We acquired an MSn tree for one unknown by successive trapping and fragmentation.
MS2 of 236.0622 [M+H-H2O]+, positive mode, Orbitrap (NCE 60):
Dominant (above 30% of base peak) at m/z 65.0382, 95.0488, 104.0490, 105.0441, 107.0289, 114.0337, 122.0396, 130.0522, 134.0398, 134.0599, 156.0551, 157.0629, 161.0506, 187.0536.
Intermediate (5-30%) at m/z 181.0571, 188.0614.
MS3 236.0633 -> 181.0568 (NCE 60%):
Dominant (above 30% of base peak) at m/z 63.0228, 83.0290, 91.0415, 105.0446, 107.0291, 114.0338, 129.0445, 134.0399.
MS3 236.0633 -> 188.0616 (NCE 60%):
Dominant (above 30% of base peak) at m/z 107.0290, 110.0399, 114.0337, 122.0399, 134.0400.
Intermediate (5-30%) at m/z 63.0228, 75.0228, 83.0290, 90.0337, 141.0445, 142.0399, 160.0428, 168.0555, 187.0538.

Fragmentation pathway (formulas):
C11H8F2N3O+ -(C2HNO)-> C9H7F2N2+
C11H8F2N3O+ -(CHFO)-> C10H7FN3+
formula	C11H9F2N3O2
smiles	O=C(O)c1cnn2c(C(F)F)cc(C3CC3)nc12
